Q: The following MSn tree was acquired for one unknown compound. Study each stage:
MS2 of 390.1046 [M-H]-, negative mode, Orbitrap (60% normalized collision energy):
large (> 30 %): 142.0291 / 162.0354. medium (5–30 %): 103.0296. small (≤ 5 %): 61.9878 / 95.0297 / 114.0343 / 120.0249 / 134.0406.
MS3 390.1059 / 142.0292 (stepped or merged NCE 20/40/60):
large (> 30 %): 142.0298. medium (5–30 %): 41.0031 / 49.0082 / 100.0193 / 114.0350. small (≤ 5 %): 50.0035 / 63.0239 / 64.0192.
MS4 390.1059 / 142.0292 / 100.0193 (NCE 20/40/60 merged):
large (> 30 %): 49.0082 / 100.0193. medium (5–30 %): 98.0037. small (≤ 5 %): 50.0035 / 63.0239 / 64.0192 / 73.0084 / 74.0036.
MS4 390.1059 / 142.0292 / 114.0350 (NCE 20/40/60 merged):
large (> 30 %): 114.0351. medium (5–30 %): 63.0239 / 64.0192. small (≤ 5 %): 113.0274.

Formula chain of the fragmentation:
C22H14F2N3O2-, minus C13H10F2N2O gives C9H4NO-, minus C2H2O gives C7H2N-
C22H14F2N3O2-, minus C13H10F2N2O gives C9H4NO-, minus CO gives C8H4N-
- Composition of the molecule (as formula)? C22H15F2N3O2
- Resolved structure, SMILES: O=C(NC(c1cccc(F)c1)c1ccccn1)c1cc(=O)[nH]c2ccc(F)cc12
